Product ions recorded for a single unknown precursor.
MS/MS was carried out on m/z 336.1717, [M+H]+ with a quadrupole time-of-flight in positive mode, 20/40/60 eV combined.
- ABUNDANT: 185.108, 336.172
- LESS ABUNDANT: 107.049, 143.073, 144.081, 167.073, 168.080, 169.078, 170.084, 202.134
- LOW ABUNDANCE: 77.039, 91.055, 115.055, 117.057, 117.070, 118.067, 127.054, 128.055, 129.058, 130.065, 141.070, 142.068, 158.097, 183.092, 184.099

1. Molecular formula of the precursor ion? C20H22N3O2+
2. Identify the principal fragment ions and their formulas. 202.134 C12H16N3+, 185.108 C12H13N2+, 170.084 C11H10N2+, 169.078 C11H9N2+, 107.049 C7H7O+
3. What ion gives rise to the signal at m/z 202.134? C12H16N3+
4. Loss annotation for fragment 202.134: C8H6O2
5. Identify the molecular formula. C20H21N3O2
6. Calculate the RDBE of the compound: 12
7. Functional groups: amide, phenol, benzene ring, pyrazole
8. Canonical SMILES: Cc1cc(C)n(-c2ccccc2CNC(=O)Cc2cccc(O)c2)n1
